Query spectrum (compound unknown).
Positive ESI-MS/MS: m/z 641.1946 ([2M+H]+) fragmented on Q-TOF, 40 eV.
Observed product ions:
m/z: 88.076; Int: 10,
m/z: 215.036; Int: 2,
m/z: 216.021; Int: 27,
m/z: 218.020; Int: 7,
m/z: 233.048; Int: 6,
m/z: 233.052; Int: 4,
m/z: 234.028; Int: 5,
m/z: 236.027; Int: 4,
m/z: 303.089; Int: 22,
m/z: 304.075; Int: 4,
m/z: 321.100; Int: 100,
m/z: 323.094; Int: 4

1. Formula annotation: C16H17ClN2O3
2. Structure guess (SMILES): CC(CO)(CO)NC(=O)c1cc(-c2ccccn2)ccc1Cl
